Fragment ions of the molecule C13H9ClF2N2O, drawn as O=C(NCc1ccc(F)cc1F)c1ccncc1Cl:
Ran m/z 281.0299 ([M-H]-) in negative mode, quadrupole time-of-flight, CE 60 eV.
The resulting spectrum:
73.009|125
93.015|1000 = C6H2F-
113.019|92 = C6H3F2-
128.013|205 = C8H2NO-
CCS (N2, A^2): 158.5
